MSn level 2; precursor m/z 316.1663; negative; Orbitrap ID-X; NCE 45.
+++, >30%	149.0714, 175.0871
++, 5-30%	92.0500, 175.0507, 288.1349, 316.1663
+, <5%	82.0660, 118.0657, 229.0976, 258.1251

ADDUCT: [M-H]-
FORMULA: C17H23N3O3
NAME: N-methyl-3-[1-(morpholin-4-yl)cyclobutaneamido]benzamide
SMILES: CNC(=O)c1cccc(NC(=O)C2(N3CCOCC3)CCC2)c1
